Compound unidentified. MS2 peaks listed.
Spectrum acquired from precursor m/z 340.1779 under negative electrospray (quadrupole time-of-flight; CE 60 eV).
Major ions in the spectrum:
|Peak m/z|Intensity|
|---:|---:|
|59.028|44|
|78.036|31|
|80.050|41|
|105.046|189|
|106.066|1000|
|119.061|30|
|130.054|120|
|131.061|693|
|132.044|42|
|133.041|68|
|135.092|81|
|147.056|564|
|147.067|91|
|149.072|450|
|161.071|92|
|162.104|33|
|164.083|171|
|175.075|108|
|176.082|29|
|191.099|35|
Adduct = [M-H]-
Formula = C18H23N5O2
Smiles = Cc1c(C2CN(C(=O)c3[nH]ccc3C3CC3)CC2C(N)=O)cnn1C
